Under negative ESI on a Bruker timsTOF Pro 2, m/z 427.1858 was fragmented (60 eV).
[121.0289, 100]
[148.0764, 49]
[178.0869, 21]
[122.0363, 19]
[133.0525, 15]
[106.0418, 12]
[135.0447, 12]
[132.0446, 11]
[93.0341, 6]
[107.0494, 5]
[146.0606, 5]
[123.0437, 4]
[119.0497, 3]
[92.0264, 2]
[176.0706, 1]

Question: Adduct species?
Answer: [M+HCOO]-
Question: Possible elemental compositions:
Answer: C22H26N2O4 (-4.3 ppm), C22H32ClFS (-5.6 ppm), C19H31N2O2PS (+8.4 ppm); 72 CHNOPSFCl formulas within 10 ppm
Question: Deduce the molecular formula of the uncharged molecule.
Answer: C22H26N2O4
Question: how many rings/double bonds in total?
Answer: 11
Question: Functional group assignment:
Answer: phenol; urea; benzene ring; morpholine
Question: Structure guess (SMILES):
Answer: O=C(NCc1ccccc1OCC1CC1)N1CCOC(c2cccc(O)c2)C1
